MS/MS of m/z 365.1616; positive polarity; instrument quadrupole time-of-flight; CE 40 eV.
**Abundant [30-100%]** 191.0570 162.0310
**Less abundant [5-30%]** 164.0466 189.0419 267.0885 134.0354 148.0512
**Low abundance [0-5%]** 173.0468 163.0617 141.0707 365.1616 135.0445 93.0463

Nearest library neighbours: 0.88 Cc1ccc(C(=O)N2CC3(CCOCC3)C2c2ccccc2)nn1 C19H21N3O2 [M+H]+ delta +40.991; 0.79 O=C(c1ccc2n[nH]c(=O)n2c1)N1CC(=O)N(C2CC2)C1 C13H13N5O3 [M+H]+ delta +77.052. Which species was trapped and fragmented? [M+H]+. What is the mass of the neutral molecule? 364.1535. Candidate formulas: C13H20N10OS (+0.3 ppm), C12H22ClFN8O2 (+1.4 ppm), C19H28Cl2F2 (+2.0 ppm), C20H20N4O3 (+2.2 ppm), C15H26F2N4S2 (-6.5 ppm); 81 CHNOPSFCl formulas within 10 ppm. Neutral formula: C20H20N4O3. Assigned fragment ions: 267.0885 C14H11N4O2+, 191.0570 C8H7N4O2+, 189.0419 C8H5N4O2+, 164.0466 C7H6N3O2+, 162.0310 C7H4N3O2+, 134.0354 C6H4N3O+. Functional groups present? amide, benzene ring, pyridine, imidazole. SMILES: c1nc2[nH]c(=O)[nH]c2cc1C(=O)N1CC2(CCOCC2)C1c1ccccc1.
